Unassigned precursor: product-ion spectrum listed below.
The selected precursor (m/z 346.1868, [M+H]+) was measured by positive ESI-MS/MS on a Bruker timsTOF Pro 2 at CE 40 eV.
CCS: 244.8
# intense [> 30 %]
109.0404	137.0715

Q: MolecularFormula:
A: C17H23N5O3
Q: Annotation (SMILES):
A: CCn1ncc(C(=O)N2CCC3CCC32c2nnc(COC)o2)c1C
